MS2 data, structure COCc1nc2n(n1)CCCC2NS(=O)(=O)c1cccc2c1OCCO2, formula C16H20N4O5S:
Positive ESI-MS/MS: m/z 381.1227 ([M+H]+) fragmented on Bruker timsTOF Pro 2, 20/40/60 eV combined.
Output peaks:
381.124; 999
166.099; 422
136.088; 401
349.097; 136
216.077; 119
134.072; 114
107.014; 88
150.091; 82
165.055; 58
285.135; 50
68.050; 44
82.040; 41
149.083; 39
189.067; 37
135.045; 35
286.125; 35
Ion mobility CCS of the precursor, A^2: 185.4
